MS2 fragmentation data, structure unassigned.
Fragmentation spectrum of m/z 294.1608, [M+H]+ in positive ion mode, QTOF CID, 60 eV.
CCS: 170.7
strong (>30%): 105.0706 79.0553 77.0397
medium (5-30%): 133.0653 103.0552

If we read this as [M+H]+, the neutral should be 294.1608 - 1.0073 = 293.1535 Da.
Accurate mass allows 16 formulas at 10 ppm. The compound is C18H19N3O (+2.4 ppm, 11 rings plus double bonds).
Main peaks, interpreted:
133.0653 C9H9O+, loss of C9H11N3
105.0706 C8H9+, loss of C10H11N3O
103.0552 C8H7+, loss of C10H13N3O
77.0397 C6H5+, loss of C12H15N3O; phenyl
These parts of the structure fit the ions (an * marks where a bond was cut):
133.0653 *C(=O)c1ccc(C)c(C)c1
105.0706 *c1ccc(C)c(C)c1
103.0552 *c1ccc(C)c(C)c1
All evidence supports C18H19N3O with the connectivity Cc1ccc(C(=O)N(CCC#N)Cc2ccccn2)cc1C.
